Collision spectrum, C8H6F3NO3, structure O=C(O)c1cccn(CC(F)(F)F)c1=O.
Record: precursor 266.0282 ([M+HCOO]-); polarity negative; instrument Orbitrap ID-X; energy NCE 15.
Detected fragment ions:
**up to 5%** 222.0377 [C8H7F3NO3-]
**5 to 30%** 156.0260 [C7H4F2NO-]
**over 30%** 44.9978 [CHO2-] / 176.0322 [C7H5F3NO-] / 220.0220 [C8H5F3NO3-]
